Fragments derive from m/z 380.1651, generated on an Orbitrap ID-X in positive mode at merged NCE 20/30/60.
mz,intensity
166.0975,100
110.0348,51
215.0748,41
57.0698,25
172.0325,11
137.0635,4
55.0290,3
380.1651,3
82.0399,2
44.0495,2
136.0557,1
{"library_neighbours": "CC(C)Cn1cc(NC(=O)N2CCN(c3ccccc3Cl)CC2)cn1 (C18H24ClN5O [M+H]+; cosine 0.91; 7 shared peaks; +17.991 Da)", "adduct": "[M+H]+", "formula": "C18H23ClFN5O", "fragments": "215.0748 C10H13ClFN2+; 172.0325 C8H8ClFN+; 166.0975 C8H12N3O+; 137.0635 C8H8FN+; 110.0348 C4H4N3O+; 57.0698 C4H9+", "smiles": "CC(C)Cn1cc(NC(=O)N2CCN(c3ccc(F)cc3Cl)CC2)cn1"}
